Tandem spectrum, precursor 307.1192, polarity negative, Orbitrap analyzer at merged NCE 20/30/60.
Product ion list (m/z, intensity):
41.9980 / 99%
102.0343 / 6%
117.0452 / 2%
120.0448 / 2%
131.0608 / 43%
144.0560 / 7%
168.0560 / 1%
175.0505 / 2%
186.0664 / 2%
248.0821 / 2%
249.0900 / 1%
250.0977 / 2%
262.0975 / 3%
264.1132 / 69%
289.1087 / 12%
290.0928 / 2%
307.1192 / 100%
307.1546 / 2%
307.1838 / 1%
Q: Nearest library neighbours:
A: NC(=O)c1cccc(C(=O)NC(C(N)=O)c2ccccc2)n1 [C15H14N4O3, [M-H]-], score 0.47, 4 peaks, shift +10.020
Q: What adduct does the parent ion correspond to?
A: [M-H]-
Q: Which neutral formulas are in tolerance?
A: C12H17ClN8 (0.0 ppm), C9H20N6O4S (-0.6 ppm), C17H16N4O2 (-2.8 ppm), C8H18FN8O2P (-3.1 ppm), C10H21F4N2O2P (-3.9 ppm); 20 CHNOPSFCl formulas within 5 ppm
Q: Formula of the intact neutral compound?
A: C17H16N4O2
Q: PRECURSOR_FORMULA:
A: C17H15N4O2-
Q: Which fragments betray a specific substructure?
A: 41.9980 = cyanate
Q: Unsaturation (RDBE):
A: 12
Q: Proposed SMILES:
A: c12ccccc1nc(CNC(=O)c1ccccc1)n2CC(N)=O
